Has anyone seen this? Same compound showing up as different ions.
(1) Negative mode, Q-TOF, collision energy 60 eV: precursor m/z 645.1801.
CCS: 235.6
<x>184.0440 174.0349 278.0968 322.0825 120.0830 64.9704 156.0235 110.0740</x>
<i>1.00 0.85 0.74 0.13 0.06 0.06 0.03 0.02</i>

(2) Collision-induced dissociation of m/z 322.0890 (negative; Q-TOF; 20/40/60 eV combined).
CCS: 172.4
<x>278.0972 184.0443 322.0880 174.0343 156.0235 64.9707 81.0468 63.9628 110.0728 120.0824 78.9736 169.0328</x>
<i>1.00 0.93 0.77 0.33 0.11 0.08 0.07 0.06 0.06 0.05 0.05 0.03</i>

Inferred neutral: 323.0937 from 645.1801 as [2M-H]-; 323.0963 from 322.0890 as [M-H]-
MolecularFormula: C14H17N3O4S. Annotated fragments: from the [M-H]- precursor, 278.0972 C13H16N3O2S-, 184.0443 C8H10NO2S-, 174.0343 C5H8N3O2S-, 156.0235 C5H6N3OS-, 64.9707 HO2S-. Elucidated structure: N(Cc1cnn(C)c1)S(=O)(=O)c1cc(C(=O)O)cc(C)c1C.
